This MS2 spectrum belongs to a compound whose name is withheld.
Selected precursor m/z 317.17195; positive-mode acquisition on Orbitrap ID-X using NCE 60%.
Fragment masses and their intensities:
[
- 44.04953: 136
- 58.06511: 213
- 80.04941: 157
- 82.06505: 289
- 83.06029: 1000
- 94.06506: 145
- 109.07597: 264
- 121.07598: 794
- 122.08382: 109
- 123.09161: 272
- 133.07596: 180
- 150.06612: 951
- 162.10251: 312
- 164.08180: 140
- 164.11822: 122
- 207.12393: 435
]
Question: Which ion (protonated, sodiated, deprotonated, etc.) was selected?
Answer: [M+H]+
Question: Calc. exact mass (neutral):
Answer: 316.1648
Question: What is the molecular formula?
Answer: C15H20N6O2
Question: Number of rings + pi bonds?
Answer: 9
Question: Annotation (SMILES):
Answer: CN1CC(NC(=O)c2nc(C3CC3)no2)C(c2cncn2C)C1
Question: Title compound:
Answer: 3-cyclopropyl-N-[(3S,4R)-1-methyl-4-(1-methyl-1H-imidazol-5-yl)pyrrolidin-3-yl]-1,2,4-oxadiazole-5-carboxamide
